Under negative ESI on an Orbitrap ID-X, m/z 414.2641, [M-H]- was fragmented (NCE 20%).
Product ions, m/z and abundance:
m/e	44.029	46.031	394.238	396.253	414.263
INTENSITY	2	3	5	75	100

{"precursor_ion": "C25H36NO4-", "formula": "C25H37NO4", "smiles": "OCc1cc(C(O)CNCCCCCCOCCCCc2ccccc2)ccc1O", "name": "salmeterol"}
